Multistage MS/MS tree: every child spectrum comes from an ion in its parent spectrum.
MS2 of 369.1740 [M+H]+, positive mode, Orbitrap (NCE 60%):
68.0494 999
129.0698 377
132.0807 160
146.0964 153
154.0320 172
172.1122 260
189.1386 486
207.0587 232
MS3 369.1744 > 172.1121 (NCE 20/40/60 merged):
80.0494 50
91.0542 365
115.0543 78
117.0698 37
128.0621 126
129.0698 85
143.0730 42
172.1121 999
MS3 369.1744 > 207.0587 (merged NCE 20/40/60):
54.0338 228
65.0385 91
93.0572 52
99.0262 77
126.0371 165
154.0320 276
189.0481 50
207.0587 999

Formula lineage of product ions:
C20H25N4OS+ -(C8H11N3OS)-> C12H14N+
C20H25N4OS+ -(C10H14N2)-> C10H11N2OS+
{"formula": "C20H24N4OS", "smiles": "O=c1[nH]c(C(C)N2CC(N)C(c3ccccc3)C2)nc2sc(C)c(C)c12"}
